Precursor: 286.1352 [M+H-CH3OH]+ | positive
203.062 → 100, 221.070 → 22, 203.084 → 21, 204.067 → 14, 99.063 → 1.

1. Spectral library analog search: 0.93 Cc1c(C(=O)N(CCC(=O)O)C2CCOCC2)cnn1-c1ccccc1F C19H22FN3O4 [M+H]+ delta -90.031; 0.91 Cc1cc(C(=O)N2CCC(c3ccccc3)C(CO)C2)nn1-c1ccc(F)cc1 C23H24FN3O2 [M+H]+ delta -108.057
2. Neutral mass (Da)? 317.1540
3. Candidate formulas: C17H20FN3O2 (+0.6 ppm), C12H21ClFN7 (+3.3 ppm), C12H20F5N3O (+4.7 ppm), C10H25F2N5S2 (+6.9 ppm); 29 CHNOPSFCl formulas within 10 ppm
4. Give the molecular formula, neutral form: C17H20FN3O2
5. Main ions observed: 221.070 C14H9N2O+; 203.062 C11H8FN2O+
6. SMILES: COC1CCCC1NC(=O)c1cc(-c2ccc(F)cc2)n(C)n1
7. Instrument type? Bruker timsTOF Pro 2
8. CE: 40 eV
9. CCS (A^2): 167.8
